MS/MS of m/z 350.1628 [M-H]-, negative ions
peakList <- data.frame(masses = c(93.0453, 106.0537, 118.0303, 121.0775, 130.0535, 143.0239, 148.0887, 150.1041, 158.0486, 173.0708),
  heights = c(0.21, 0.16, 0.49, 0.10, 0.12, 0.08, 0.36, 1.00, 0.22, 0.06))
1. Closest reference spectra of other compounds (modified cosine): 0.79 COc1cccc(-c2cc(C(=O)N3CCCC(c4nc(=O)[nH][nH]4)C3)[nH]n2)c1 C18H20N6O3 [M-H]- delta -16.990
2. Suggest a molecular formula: C19H21N5O2
3. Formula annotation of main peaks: 150.1041 C8H12N3-; 148.0887 C8H10N3-; 130.0535 C8H6N2-; 106.0537 C6H6N2-; 93.0453 C5H5N2-
4. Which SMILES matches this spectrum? COc1cccc(-c2cc(C(=O)N3CCC(c4ncc[nH]4)CC3)[nH]n2)c1
5. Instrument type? Bruker timsTOF Pro 2
6. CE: 60 eV
7. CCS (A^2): 190.0
